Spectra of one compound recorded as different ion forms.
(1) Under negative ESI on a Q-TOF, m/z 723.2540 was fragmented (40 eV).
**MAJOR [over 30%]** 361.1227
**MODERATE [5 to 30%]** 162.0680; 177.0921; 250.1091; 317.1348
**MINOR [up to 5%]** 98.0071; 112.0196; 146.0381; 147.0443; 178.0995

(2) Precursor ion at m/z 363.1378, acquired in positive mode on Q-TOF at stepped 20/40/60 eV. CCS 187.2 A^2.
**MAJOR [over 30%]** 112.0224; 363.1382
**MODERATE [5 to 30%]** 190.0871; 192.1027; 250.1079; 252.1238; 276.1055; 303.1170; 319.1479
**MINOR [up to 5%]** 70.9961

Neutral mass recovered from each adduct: 362.1306 from 723.2540 as [2M-H]-; 362.1305 from 363.1378 as [M+H]+.
1. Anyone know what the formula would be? C18H22N2O4S
2. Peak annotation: from the [2M-H]- precursor, 361.1227 C18H21N2O4S-; 250.1091 C13H16NO4-; 177.0921 C11H13O2-; 147.0443 C9H7O2-; 98.0071 C4H4NS-
3. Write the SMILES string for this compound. COc1cc2c(cc1OC)C(CC(=O)O)N(Cc1cnc(C)s1)CC2
